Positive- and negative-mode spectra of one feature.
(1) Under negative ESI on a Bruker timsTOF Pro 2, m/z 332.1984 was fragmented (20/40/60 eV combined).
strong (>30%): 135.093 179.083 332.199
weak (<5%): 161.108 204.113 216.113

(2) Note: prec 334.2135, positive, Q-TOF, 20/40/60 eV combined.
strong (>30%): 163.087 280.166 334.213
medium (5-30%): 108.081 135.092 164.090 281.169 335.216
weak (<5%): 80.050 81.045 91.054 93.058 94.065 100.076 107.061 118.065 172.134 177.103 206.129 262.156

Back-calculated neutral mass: 333.2057 from 332.1984 as [M-H]-; 333.2062 from 334.2135 as [M+H]+.
FORMULA: C18H27N3O3
FRAGMENTS: from the [M-H]- precursor, 216.113 C12H14N3O-; 204.113 C11H14N3O-; 179.083 C9H11N2O2-; 135.093 C8H11N2-
SMILES: O=C(c1n[nH]c2c1CCCCC2)N1CCOC(COCC2CC2)C1
